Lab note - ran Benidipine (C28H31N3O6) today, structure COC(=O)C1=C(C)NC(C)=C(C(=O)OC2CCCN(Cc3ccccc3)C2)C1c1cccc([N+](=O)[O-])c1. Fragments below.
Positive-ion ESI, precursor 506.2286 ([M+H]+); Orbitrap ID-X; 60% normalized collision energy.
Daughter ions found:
# Product m/z | Rel. Int. (%)
65.0382 | 3
91.0538 | 100
174.1275 | 13
210.0909 | 3
226.0858 | 5
254.0807 | 3
267.0884 | 2
268.0962 | 4
269.1042 | 7
315.0971 | 3
